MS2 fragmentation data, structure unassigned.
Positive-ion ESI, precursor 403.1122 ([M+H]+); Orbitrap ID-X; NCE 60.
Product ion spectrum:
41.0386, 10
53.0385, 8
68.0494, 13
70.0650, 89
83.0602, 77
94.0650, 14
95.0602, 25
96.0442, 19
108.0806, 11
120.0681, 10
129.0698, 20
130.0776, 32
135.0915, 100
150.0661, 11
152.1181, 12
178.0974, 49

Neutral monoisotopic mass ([M+H]+): 403.1122 - 1.0073 = 402.1049 Da
Elemental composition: C19H23BrN4O, -1.5 ppm, RDBE 10.
Identify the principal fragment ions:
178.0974 C9H12N3O+, loss of C10H12BrN
135.0915 C8H11N2+, loss of C11H13BrN2O
130.0776 C10H10+, loss of C9H14BrN4O
83.0602 C4H7N2+, loss of C15H17BrN2O
70.0650 C4H8N+, loss of C15H16BrN3O; pyrrolinium (proline/pyrrolidine immonium)
Suggested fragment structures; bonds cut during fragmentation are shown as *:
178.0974 *C(=O)N1CCC(n2cc(C)cn2)C1
135.0915 *CCC(C*)n1cc(C)cn1
130.0776 *CC1(c2cccc(*)c2)CC1
83.0602 *n1cc(C)cn1
Annotation: Cc1cnn(C2CCN(C(=O)NCC3(c4cccc(Br)c4)CC3)C2)c1, C19H23BrN4O
